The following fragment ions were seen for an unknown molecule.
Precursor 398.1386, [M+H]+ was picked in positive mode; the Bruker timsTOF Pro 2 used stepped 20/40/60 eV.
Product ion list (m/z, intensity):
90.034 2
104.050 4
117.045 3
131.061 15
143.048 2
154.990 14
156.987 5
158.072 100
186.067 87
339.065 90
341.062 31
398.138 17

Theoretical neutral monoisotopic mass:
397.1306
Calculated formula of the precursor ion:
C20H21ClN5O2+
Give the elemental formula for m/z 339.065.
C17H12ClN4O2+
What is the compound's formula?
C20H20ClN5O2
double_bond_equivalents:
13
What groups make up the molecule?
amide, benzene ring, pyridine, pyrazole, aryl chloride
Canonical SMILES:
CCCNC(=O)c1ccc(NC(=O)c2cncc(-c3cnn(C)c3)c2)cc1Cl
